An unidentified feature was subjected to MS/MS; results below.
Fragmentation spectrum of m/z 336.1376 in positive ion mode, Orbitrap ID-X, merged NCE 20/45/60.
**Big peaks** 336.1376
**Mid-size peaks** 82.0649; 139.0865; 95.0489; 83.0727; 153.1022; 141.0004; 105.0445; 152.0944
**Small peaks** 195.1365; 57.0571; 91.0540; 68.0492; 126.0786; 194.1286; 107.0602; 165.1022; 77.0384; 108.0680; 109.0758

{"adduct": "[M+H]+", "formula": "C16H21N3O3S", "smiles": "CC(C)c1nnc(C2CCN(S(=O)(=O)c3ccccc3)CC2)o1"}
